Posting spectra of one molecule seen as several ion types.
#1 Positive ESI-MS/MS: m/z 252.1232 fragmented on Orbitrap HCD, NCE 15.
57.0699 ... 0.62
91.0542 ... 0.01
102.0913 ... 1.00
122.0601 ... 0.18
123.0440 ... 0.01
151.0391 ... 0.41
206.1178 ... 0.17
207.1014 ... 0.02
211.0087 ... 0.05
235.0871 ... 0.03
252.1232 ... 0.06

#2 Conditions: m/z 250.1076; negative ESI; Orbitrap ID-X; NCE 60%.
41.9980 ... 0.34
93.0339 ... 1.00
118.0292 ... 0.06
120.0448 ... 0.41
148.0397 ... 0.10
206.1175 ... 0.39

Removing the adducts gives 251.1159 from 252.1232 as [M+H]+; 251.1149 from 250.1076 as [M-H]-.
1. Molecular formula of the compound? C13H17NO4
2. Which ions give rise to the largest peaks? from the [M+H]+ precursor, 206.1178 C12H16NO2+; 151.0391 C8H7O3+; 122.0601 C7H8NO+; 102.0913 C5H12NO+; 57.0699 C4H9+
3. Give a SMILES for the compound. CC(C)(C)C(=O)NC(C(=O)O)c1ccc(O)cc1
